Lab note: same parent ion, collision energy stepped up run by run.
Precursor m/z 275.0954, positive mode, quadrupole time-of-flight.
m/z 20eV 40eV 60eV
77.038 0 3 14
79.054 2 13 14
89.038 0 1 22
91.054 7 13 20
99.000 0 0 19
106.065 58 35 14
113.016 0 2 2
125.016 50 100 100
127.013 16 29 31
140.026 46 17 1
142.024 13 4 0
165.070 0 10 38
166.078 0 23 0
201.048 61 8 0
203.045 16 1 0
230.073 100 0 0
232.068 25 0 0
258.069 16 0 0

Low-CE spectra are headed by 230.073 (C14H13ClN+); high-CE spectra are headed by 125.016 (C7H6Cl+).
Adduct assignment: [M+H]+. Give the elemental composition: C15H15ClN2O. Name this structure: 2-amino-N-[(4-chlorophenyl)methyl]-2-phenylacetamide. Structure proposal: c1cccc(C(N)C(=O)NCc2ccc(Cl)cc2)c1.
